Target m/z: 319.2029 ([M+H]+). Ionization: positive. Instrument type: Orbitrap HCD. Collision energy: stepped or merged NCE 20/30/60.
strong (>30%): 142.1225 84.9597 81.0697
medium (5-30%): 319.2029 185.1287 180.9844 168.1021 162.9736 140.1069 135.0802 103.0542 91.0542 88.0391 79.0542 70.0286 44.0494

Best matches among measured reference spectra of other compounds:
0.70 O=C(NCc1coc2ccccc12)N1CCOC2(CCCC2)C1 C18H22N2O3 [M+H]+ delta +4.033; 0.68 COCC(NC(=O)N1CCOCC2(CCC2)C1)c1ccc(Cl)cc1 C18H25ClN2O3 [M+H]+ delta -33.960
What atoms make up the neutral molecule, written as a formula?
C18H26N2O3
Write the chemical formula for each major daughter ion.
142.1225 C8H16NO+; 135.0802 C9H11O+; 81.0697 C6H9+
Which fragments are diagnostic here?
91.0542 = benzyl/tropylium
Write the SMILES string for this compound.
c1ccc(C(COC)NC(=O)N2CCOCC3(CCC3)C2)cc1
